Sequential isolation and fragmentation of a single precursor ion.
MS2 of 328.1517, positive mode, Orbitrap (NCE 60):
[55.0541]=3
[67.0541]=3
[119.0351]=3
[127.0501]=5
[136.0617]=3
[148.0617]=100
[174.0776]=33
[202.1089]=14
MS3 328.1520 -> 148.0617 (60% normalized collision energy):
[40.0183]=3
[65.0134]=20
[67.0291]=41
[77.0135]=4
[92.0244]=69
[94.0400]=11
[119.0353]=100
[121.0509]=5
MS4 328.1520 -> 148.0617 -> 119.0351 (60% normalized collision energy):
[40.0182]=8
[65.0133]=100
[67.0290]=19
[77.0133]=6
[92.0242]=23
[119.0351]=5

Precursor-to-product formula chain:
C15H18N7O2+ -(C9H12N2O2)-> C6H6N5+ -(CH3N)-> C5H3N4+
Adduct: [M+H]+
Formula: C15H17N7O2
Name: 6-{4-[(5-methoxypyrimidin-2-yl)oxy]piperidin-1-yl}-9H-purine
Smiles: COc1cnc(OC2CCN(c3ncnc4nc[nH]c34)CC2)nc1
